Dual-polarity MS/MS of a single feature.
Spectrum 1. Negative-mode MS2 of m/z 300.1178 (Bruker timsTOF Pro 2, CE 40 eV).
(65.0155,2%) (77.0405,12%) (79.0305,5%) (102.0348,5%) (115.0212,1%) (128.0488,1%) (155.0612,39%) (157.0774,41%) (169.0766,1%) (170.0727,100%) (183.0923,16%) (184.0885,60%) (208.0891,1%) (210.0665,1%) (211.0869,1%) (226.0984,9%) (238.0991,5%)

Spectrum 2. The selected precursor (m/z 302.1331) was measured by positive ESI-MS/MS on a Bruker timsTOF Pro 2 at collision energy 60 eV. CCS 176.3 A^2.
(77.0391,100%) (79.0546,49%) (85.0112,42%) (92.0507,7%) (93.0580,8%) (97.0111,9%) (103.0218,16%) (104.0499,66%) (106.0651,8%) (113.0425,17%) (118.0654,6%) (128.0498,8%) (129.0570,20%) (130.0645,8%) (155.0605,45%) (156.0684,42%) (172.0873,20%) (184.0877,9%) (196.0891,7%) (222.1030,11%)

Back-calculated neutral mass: 301.1251 from 300.1178 as [M-H]-, 301.1258 from 302.1331 as [M+H]+.
{"formula": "C16H19N3OS", "fragments": "from the [M+H]+ precursor, 156.0684 C10H8N2+, 155.0605 C10H7N2+, 85.0112 C4H5S+, 79.0546 C6H7+, 77.0391 C6H5+", "smiles": "OC1(CNc2ccnc(-c3ccccc3)n2)CCSCC1"}
